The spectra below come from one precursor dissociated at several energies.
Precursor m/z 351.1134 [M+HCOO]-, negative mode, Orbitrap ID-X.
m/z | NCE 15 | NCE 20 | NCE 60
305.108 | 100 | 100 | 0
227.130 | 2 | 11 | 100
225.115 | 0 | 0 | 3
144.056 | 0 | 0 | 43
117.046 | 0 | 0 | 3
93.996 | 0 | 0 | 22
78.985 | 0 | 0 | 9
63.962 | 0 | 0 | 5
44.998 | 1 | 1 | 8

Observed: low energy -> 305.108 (C14H17N4O2S-) base peak; high energy -> 227.130 (C13H15N4-) base peak.
Q: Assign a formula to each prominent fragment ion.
305.108 C14H17N4O2S-, 227.130 C13H15N4-, 144.056 C8H6N3-, 93.996 CH4NO2S-
Deduce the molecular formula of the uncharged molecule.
C14H18N4O2S
Any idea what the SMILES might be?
CS(=O)(=O)N1CCC(CNc2ncnc3ccccc23)C1
